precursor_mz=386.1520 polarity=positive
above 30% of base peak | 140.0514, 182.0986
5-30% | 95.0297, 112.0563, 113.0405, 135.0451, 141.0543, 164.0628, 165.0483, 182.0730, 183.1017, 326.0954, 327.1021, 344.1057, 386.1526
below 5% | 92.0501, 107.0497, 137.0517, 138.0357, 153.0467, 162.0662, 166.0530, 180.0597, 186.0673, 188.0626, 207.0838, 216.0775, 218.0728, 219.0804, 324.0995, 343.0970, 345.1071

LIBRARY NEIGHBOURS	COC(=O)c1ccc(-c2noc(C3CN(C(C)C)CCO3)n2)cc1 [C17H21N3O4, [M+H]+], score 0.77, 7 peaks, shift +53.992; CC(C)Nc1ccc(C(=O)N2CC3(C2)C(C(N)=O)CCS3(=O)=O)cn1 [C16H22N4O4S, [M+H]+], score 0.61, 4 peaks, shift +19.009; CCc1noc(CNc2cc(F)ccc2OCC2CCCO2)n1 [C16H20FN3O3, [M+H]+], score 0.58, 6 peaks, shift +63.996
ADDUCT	[M+H]+
FORMULA	C20H20FN3O4
GROUPS	aniline nitrogen, benzene ring, aryl fluoride
SMILES	CC(C)Oc1ccc(F)cc1NCc1noc(C2COc3ccccc3O2)n1
NAME	N-{[5-(2,3-dihydro-1,4-benzodioxin-2-yl)-1,2,4-oxadiazol-3-yl]methyl}-5-fluoro-2-(propan-2-yloxy)aniline
INSTRUMENT	Bruker timsTOF Pro 2
COLLISION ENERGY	stepped 20/40/60 eV
CCS	187.9
